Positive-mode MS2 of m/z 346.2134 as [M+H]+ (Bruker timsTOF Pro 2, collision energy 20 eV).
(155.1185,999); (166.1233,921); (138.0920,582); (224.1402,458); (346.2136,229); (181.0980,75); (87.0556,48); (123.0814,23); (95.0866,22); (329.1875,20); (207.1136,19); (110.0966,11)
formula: C19H27N3O3
fragments: 224.1402 C11H18N3O2+; 181.0980 C9H13N2O2+; 166.1233 C10H16NO+; 155.1185 C8H15N2O+; 138.0920 C8H12NO+
smiles: Cc1cc(C)cc(OCCNC(=O)NC2CCC(=O)NC23CCC3)c1
